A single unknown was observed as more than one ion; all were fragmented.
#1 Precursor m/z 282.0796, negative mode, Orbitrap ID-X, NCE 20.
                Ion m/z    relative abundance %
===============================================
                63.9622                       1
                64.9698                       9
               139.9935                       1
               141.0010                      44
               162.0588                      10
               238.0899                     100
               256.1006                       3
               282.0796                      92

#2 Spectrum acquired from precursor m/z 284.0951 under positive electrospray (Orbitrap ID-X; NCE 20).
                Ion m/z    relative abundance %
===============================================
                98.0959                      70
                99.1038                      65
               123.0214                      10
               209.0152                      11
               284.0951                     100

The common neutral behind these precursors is 283.0869 from 282.0796 as [M-H]-; 283.0878 from 284.0951 as [M+H]+.
Provide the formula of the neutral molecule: C13H17NO4S. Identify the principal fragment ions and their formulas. from the [M+H]+ precursor, 99.1038 C6H13N+, 98.0959 C6H12N+. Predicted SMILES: CC1CCN(S(=O)(=O)c2ccc(C(=O)O)cc2)CC1. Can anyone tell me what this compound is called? 4-[(4-methylpiperidin-1-yl)sulfonyl]benzoic acid.
